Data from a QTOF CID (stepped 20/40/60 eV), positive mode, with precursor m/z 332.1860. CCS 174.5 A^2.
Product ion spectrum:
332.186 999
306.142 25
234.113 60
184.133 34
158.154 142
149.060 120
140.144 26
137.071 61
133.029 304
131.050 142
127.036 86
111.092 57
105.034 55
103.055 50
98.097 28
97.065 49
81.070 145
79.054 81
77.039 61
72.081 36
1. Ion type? [M+H]+
2. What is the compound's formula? C19H25NO4
3. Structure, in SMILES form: CCCN(CC1CCCCO1)C(=O)CC1OC(=O)c2ccccc21
